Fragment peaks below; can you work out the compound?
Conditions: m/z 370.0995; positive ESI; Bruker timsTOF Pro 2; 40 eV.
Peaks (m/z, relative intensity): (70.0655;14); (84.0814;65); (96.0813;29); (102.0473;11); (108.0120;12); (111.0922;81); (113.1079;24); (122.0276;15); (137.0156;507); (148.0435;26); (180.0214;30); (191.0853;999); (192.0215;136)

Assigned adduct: [M+H]+. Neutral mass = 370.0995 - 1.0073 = 369.0922 Da.
Of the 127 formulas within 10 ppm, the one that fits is C16H20ClN3O3S (+2.3 ppm, RDBE 8).
Annotated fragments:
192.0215 C10H7ClNO+, loss of C6H14N2O2S
111.0922 C6H11N2+, loss of C10H10ClNO3S
84.0814 C5H10N+, loss of C11H11ClN2O3S; tetrahydropyridinium (piperidine type)
These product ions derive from CS(=O)(=O)NC1CCCN(Cc2ncc(-c3ccccc3Cl)o2)C1, molecular formula C16H20ClN3O3S.
